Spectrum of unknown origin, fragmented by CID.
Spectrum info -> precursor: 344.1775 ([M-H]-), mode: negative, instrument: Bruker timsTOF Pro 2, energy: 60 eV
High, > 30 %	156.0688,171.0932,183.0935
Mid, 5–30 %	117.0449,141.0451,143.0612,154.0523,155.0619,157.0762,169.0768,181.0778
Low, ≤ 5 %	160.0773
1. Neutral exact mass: 345.1841
2. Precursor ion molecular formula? C22H22N3O-
3. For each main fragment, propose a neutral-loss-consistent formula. 183.0935 C12H11N2-; 171.0932 C11H11N2-; 156.0688 C10H8N2-
4. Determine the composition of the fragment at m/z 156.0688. C10H8N2-
5. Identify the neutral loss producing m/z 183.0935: C10H11NO
6. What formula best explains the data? C22H23N3O
7. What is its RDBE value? 13
8. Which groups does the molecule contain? amide; benzene ring; piperidine; imidazole
9. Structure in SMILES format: O=C(c1ccc2c(c1)CCC2)N1CCC(c2nc3ccccc3[nH]2)CC1
10. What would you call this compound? 2-[1-(2,3-dihydro-1H-indene-5-carbonyl)piperidin-4-yl]-1H-1,3-benzodiazole
